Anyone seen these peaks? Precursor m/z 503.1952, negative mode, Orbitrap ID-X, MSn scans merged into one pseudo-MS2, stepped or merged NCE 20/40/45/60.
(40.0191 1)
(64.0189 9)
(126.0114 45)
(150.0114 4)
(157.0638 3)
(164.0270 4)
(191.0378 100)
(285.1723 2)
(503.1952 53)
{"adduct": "[M-H]-", "candidate_formulas": "C16H36N6O8S2 (-2.2 ppm), C23H34ClFN2O7 (-2.7 ppm), C27H29ClN6O2 (-3.1 ppm), C18H31F3N4O9 (-3.6 ppm), C22H29ClN8O4 (+4.9 ppm); 162 CHNOPSFCl formulas within 5 ppm", "formula": "C27H29ClN6O2", "rdbe": "16", "class": "Anilides", "smiles": "Cc1c(C(=O)Nc2ccc(N3CCC(N4CCOCC4)CC3)c(C#N)c2)cnn1-c1ccc(Cl)cc1"}
